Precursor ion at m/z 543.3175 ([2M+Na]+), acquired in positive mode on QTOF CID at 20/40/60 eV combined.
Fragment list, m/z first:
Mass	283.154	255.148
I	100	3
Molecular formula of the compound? C14H20N4O
Groups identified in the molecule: amide
Structure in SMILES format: O=C(C1CCc2[nH]nnc2C1)N1CC(C2CCC2)C1
